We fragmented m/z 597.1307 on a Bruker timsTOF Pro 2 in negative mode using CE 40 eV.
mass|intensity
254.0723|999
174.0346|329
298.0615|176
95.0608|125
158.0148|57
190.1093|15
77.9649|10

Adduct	[2M-H]-
Formula	C10H13N5O4S
Smiles	Cc1n[nH]c(C)c1S(=O)(=O)Nc1cc(C(=O)O)n(C)n1
